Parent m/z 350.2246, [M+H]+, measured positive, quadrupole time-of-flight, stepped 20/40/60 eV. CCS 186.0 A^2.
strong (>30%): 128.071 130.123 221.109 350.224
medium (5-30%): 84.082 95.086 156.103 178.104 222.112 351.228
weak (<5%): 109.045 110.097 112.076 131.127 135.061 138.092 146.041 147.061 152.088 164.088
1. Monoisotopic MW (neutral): 349.2166
2. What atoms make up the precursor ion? C19H29FN3O2+
3. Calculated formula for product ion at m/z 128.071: C6H10NO2+
4. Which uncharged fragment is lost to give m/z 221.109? C7H15NO
5. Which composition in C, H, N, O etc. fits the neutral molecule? C19H28FN3O2
6. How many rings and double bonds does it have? 7
7. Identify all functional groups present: alcohol; tertiary amine; urea; benzene ring; piperidine; pyrrolidine; aryl fluoride
8. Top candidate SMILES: CN1CCC(NC(=O)N2CCCCC2CCO)C1c1ccc(F)cc1
9. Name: N-[2-(4-fluorophenyl)-1-methylpyrrolidin-3-yl]-2-(2-hydroxyethyl)piperidine-1-carboxamide
